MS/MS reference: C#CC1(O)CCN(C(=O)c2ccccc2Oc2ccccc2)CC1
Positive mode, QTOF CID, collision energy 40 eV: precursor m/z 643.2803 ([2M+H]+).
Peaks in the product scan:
strong (>30%): 197.060 322.145
medium (5-30%): 135.082 304.133
weak (<5%): 108.081
